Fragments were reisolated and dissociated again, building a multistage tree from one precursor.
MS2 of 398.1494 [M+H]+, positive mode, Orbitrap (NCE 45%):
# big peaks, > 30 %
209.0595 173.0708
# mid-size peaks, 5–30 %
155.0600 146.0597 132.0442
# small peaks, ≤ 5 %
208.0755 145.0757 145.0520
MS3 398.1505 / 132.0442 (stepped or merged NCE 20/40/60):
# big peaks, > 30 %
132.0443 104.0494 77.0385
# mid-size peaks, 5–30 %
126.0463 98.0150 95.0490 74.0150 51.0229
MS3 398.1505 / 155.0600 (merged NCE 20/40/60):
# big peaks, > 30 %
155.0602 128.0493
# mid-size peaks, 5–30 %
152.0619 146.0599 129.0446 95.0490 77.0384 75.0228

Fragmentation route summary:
C24H20N3O3+, minus C16H14N2O2 gives C8H6NO+
C24H20N3O3+, minus C14H13NO3 gives C10H7N2+
Determine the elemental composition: C24H19N3O3. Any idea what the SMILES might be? Cn1nc(CNC(=O)c2ccccc2C(=O)c2ccccc2)c2ccccc2c1=O.
